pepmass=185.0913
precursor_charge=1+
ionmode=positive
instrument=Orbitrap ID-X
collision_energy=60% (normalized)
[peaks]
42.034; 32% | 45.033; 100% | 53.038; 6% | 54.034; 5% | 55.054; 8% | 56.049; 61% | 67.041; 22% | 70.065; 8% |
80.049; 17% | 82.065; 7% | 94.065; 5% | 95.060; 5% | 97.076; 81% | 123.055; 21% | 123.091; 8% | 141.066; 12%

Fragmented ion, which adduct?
[M+H]+
Determine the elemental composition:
C8H12N2O3
Unsaturation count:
4
Substructures:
carboxylic acid, alcohol, pyrazole
Proposed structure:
Cc1nn(CCO)c(C)c1C(=O)O
